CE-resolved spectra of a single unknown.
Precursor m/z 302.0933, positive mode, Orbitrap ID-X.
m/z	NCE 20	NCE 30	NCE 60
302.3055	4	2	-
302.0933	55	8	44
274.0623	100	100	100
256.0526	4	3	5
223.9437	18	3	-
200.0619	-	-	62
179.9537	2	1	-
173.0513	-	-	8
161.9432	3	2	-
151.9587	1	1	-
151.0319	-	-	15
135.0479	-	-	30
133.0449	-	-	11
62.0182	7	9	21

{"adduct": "[M+H]+", "fragments": "274.0623 C13H9FN3O3+; 200.0619 C11H7FN3+", "formula": "C15H12FN3O3", "smiles": "CCOC(=O)c1cn2cc(-c3ccc(F)cc3)[nH]c(=O)c2n1", "name": "ethyl 6-(4-fluorophenyl)-8-oxo-7H,8H-imidazo[1,2-a]pyrazine-2-carboxylate"}
